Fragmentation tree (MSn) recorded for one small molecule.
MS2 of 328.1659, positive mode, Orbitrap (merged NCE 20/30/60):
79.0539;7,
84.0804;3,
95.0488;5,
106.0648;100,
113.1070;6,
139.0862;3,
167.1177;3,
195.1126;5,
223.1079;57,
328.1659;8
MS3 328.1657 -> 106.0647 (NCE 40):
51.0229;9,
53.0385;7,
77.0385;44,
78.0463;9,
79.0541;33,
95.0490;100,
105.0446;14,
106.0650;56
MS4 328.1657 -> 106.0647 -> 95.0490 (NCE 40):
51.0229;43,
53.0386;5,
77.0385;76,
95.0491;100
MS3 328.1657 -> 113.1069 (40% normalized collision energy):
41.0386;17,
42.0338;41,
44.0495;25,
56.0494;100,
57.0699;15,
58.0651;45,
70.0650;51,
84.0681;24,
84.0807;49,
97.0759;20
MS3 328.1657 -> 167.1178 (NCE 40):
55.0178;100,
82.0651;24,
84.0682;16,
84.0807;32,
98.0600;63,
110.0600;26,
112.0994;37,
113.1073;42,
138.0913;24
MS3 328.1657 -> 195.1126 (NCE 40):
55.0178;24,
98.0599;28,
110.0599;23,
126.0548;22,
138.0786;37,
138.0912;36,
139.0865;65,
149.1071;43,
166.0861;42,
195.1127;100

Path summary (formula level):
C18H22N3O3+ -(C11H14N2O3)-> C7H8N+
C18H22N3O3+ -(C12H9NO3)-> C6H13N2+
C18H22N3O3+ -(C9H7NO2)-> C9H15N2O+
C18H22N3O3+ -(C8H7NO)-> C10H15N2O2+
Adduct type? [M+H]+
What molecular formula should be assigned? C18H21N3O3
What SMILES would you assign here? O=C(C1CC(=O)N(c2ccccc2)C1)N1CCN(C2CC2)C(=O)C1
